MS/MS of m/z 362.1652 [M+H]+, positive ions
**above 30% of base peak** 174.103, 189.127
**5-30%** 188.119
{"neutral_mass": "361.1572", "formula": "C17H23N5O2S", "fragments": "188.119 C11H14N3+; 174.103 C10H12N3+", "smiles": "CCCn1cnc(S(=O)(=O)Nc2ccc3[nH]c(C(C)(C)C)nc3c2)c1", "instrument": "Bruker timsTOF Pro 2", "collision_energy": "40 eV", "ccs": "199.1"}
